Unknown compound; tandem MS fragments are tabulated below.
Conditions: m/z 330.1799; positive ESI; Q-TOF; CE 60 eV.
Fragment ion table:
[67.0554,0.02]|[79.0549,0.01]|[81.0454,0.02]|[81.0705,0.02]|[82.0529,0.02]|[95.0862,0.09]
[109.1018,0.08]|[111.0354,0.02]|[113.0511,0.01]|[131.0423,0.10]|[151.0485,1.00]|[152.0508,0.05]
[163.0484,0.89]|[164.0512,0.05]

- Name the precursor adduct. [M+H]+
- Assign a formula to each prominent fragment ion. 163.0484 C6H6F3N2+, 151.0485 C5H6F3N2+, 95.0862 C7H11+
- What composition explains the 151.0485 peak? C5H6F3N2+
- How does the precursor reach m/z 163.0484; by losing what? C10H17NO
- What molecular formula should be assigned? C16H22F3N3O
- Determine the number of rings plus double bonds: 6
- Elucidated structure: CN(Cc1nccn1CC(F)(F)F)C(=O)CC1CC2CCC1C2
